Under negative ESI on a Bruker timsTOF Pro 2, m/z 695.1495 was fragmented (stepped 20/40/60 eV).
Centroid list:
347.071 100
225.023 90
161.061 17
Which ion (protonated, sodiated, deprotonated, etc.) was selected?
[2M-H]-
What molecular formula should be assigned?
C16H16N2O5S
For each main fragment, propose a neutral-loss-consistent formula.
347.071 C16H15N2O5S-; 225.023 C10H9O4S-; 161.061 C10H9O2-
Give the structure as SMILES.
Cc1ccc(NS(=O)(=O)c2cc(C(=O)O)cc3c2CCC3)c(O)n1
